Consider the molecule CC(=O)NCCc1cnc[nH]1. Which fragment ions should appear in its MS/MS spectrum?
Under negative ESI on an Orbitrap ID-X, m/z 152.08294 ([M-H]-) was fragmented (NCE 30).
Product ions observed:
**large (over 30%)** 110.07194
**medium (5 to 30%)** 58.02939,81.04533
**small (up to 5%)** 80.03764
